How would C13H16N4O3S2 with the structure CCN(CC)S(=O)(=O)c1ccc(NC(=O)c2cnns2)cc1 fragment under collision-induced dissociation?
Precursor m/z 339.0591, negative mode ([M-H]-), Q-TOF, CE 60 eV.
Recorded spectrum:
155.003  7
147.014  64
131.038  45
116.051  2
115.043  99
107.045  7
107.038  54
91.043  100 "C6H5N-"
CCS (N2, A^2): 178.5
